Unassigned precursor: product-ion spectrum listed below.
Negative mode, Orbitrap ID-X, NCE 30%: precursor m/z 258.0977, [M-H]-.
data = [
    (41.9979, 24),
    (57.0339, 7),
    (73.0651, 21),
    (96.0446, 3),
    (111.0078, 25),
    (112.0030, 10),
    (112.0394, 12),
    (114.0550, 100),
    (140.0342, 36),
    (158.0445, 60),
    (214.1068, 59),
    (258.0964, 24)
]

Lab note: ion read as [M-H]-, so M = 258.0977 + 1.0073 = 259.1050 Da.
Got 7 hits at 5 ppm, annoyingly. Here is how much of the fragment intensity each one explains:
C9H19F2NO3S -1.5 ppm, 76%
C11H17NO6 -2.4 ppm, 100%
C7H13F4N5O -2.5 ppm, 15%
C12H18FNO2S +2.9 ppm, 47%
Unlike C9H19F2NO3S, C11H17NO6 can explain m/z 140.0342, namely as C6H6NO3-.
Of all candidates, C11H17NO6 explains the product ions best (-2.4 ppm, RDBE 4).
Observed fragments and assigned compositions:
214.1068 C10H16NO4-, loss of carbon dioxide (CO2)
158.0445 C6H8NO4-, loss of a Boc group, as isobutene + CO2 (C5H8O2)
140.0342 C6H6NO3-, loss of C5H10O3
114.0550 C5H8NO2-, loss of C6H8O4
112.0394 C5H6NO2-, loss of C6H10O4
112.0030 C4H2NO3-, loss of C7H14O3
111.0078 C5H3O3-, loss of C6H13NO3
73.0651 C4H9O-, loss of C7H7NO5
41.9979 CNO-, loss of C10H16O5; cyanate
Possible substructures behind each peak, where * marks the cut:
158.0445 *N1CCC(C(=O)O)C1C(=O)O
73.0651 *OC(C)(C)C
Formula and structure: C11H17NO6; CC(C)(C)OC(=O)N1CCC(C(=O)O)C1C(=O)O
Stereochemistry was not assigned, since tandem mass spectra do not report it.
